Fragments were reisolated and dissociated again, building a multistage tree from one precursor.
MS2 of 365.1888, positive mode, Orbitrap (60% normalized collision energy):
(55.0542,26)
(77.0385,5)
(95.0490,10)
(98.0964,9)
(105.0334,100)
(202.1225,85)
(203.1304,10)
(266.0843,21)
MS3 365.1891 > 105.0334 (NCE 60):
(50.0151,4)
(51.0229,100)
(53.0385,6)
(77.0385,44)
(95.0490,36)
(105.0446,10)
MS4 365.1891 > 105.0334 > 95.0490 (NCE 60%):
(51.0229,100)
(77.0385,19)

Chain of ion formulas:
C19H29N2O3S+ -(C12H24N2O2S)-> C7H5O+
Adduct	[M+H]+
Formula	C19H28N2O3S
Smiles	C1CCC(C)N(S(=O)(=O)c2ccc(C(=O)N3CCCCC3C)cc2)C1
